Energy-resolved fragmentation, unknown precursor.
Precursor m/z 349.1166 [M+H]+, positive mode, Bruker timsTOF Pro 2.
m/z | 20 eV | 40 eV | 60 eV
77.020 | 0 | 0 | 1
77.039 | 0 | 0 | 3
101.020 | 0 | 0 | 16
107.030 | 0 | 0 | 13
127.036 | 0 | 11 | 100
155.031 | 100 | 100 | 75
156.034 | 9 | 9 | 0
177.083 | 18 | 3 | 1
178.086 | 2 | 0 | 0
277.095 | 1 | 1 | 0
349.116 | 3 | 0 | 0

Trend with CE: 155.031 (C8H5F2O+) dominant early, 127.036 (C7H5F2+) dominant late.
Molecular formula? C18H15F3N2O2
Candidate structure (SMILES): Cc1cc(C(=O)N2CCC(=O)N(C)c3cc(F)ccc32)c(F)cc1F
